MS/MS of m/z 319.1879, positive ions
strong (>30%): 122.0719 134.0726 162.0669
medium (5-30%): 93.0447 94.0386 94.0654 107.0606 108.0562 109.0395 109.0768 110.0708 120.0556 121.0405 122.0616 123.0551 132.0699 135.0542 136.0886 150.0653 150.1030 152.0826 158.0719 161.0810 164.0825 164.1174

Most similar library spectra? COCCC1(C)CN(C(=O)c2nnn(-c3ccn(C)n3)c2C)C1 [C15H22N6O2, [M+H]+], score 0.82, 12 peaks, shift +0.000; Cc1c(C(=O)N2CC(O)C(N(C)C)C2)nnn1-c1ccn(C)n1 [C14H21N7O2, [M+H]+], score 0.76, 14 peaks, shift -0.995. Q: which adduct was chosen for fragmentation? [M+H]+. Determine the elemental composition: C15H22N6O2. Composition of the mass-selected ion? C15H23N6O2+. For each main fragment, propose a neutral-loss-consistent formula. 164.0825 C8H10N3O+, 162.0669 C8H8N3O+, 150.0653 C7H8N3O+, 122.0616 C7H8NO+, 94.0654 C6H8N+. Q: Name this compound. 2,5,5-trimethyl-4-[5-methyl-1-(1-methyl-1H-pyrazol-3-yl)-1H-1,2,3-triazole-4-carbonyl]morpholine. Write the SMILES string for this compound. Cc1c(C(=O)N2CC(C)OCC2(C)C)nnn1-c1ccn(C)n1. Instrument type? Bruker timsTOF Pro 2. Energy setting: 40 eV. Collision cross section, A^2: 257.2.
